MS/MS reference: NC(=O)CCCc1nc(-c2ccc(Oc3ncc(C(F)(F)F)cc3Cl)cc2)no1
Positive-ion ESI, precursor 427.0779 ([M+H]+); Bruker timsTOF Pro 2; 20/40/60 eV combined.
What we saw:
86.060=100 "C4H8NO+"
114.055=99
410.052=21 "C18H12ClF3N3O3+"
314.030=15 "C13H8ClF3N3O+"
427.079=11 "C18H15ClF3N4O3+"
185.072=6
368.041=5 "C16H10ClF3N3O2+"
272.009=5
382.056=3 "C17H12ClF3N3O2+"
186.078=3
96.044=2 "C5H6NO+"
214.074=2
CCS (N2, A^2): 204.4
